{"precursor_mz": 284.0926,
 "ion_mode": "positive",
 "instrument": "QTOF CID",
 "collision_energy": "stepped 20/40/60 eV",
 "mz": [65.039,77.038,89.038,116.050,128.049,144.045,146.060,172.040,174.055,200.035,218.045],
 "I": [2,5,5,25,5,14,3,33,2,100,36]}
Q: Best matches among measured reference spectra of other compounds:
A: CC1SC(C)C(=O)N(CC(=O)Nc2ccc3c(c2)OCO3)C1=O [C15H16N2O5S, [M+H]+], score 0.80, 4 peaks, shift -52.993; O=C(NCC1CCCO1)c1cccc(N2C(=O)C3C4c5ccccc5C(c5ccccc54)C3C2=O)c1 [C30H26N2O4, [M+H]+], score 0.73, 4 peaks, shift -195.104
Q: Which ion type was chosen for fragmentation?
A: [M+H]+
Q: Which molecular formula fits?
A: C16H13NO4
Q: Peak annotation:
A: 218.045 C11H8NO4+; 200.035 C11H6NO3+; 172.040 C10H6NO2+; 144.045 C9H6NO+; 116.050 C8H6N+
Q: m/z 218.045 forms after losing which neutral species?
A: C5H6
Q: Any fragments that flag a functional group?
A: 77.038 = phenyl
Q: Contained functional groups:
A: carboxylic acid; imide; benzene ring
Q: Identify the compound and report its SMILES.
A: O=C(O)c1cccc(N2C(=O)C3C4C=CC(C4)C3C2=O)c1
Q: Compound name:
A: 3-{3,5-dioxo-4-azatricyclo[5.2.1.0,2,6]dec-8-en-4-yl}benzoic acid
